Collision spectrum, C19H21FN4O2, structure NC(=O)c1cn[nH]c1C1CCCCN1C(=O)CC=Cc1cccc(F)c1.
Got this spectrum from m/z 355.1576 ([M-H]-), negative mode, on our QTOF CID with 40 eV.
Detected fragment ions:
peak_mz	intensity
110.0363	0.22
150.1040	0.06
161.0420	0.04
193.1097	1.00
